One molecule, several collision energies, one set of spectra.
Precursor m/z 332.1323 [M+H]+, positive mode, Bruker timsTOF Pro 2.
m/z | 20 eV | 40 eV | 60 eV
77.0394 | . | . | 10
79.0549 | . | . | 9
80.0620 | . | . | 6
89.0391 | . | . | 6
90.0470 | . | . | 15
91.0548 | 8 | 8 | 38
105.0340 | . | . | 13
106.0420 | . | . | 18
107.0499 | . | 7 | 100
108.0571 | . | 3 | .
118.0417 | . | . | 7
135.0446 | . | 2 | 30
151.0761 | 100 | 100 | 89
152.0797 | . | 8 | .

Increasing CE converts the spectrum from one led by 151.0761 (C9H11O2+) to one led by 107.0499 (C7H7O+).
formula: C18H21NO3S
smiles: COc1ccc(CNC(=O)CSCc2ccccc2)cc1OC
